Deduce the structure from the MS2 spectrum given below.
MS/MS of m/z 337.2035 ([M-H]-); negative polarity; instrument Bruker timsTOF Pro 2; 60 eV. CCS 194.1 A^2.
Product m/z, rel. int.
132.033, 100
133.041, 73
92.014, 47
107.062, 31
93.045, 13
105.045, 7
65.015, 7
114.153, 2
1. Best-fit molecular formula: C20H26N4O
2. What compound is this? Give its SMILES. CC1CN(Cc2ccccc2)CCCN1C(=O)C1CC1c1c[nH]cn1
3. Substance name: rac-4-benzyl-1-[(1R,2R)-2-(1H-imidazol-4-yl)cyclopropanecarbonyl]-2-methyl-1,4-diazepane
